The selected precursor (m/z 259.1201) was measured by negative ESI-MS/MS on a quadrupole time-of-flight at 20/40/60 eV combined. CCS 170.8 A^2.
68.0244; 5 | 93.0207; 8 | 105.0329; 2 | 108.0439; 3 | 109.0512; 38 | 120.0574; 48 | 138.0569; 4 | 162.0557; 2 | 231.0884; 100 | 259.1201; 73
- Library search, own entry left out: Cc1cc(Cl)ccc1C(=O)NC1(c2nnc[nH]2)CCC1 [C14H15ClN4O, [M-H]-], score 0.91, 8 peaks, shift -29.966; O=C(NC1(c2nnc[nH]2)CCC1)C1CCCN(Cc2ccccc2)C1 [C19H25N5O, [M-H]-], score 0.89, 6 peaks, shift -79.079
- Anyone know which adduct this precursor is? [M-H]-
- Neutral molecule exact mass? 260.1273
- Formulas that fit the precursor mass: C13H16N4O2 (+0.2 ppm), C13H24OS2 (+2.0 ppm), C8H17ClN8 (+3.5 ppm), C10H17FN4O3 (-4.2 ppm), C12H20O6 (+5.3 ppm); 12 CHNOPSFCl formulas within 10 ppm
- Suggest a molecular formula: C13H16N4O2
- Which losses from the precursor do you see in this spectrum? C2H4 (ethylene) to 231.0884
- Identity: 2-ethyl-N-[1-(4H-1,2,4-triazol-3-yl)cyclobutyl]furan-3-carboxamide
- SMILES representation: c1nnc(C2(NC(=O)c3ccoc3CC)CCC2)[nH]1
